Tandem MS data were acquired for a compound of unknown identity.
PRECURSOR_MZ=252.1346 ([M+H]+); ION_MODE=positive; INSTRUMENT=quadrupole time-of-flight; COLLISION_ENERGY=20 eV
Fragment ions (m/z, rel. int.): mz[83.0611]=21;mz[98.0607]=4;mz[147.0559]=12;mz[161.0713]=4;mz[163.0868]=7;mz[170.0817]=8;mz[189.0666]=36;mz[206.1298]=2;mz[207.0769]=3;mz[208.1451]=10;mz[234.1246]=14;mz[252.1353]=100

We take [M+H]+, so the intact neutral weighs 252.1346 - 1.0073 = 251.1273 Da.
Only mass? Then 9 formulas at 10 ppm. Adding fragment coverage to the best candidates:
C12H17N3O3 +1.3 ppm, 70%
C10H19F2N3S +2.2 ppm, 26%
C7H18ClN7O +4.7 ppm, 63%
m/z 208.1451: C11H18N3O+ (C12H17N3O3); unassigned (C7H18ClN7O).
Record: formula C12H17N3O3; mass accuracy +1.3 ppm; RDBE 6; chosen by fragment support.
Annotated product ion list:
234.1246 C12H16N3O2+, loss of water (H2O)
208.1451 C11H18N3O+, loss of carbon dioxide (CO2)
189.0666 C10H9N2O2+, loss of C2H9NO
147.0559 C8H7N2O+, loss of C4H11NO2
83.0611 C4H7N2+, loss of C8H11NO3
Bond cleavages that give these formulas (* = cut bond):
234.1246 *C(=O)C1CCC(=O)N(CC)C1c1ccnn1C
208.1451 *C1CCC(=O)N(CC)C1c1ccnn1C
83.0611 *c1ccnn1C
The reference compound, CCN1C(=O)CCC(C(=O)O)C1c1ccnn1C, has the formula C12H17N3O3.
